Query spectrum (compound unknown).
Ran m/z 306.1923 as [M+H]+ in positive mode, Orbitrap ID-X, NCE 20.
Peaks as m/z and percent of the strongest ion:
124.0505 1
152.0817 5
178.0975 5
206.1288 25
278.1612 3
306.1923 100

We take [M+H]+, so the intact neutral weighs 306.1923 - 1.0073 = 305.1850 Da.
6 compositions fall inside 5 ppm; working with C15H23N5O2 (-0.5 ppm; RDBE 7).
Product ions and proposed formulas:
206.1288 C11H16N3O+, loss of C4H8N2O
178.0975 C9H12N3O+, loss of C6H12N2O
152.0817 C7H10N3O+, loss of C8H14N2O
Putative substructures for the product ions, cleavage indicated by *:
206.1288 *C1CCN(c2cc(OCC)ncn2)CC1
Best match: c1nc(OCC)cc(N2CCC(N3CCCNC3=O)CC2)n1 [C15H23N5O2]
